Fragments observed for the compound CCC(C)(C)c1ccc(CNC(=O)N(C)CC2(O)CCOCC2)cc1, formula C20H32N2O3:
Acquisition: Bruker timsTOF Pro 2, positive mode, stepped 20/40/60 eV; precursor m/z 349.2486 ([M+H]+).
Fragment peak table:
data = [
    (67.055, 3),
    (77.039, 3),
    (79.055, 5),
    (82.066, 3),
    (91.055, 7),
    (97.065, 25),
    (98.097, 2),
    (105.070, 27),
    (110.097, 9),
    (117.070, 22),
    (119.086, 7),
    (128.107, 62),
    (131.086, 5),
    (132.094, 26),
    (146.117, 27),
    (161.133, 38),
    (301.228, 2),
    (331.239, 100),
    (349.249, 9)
]
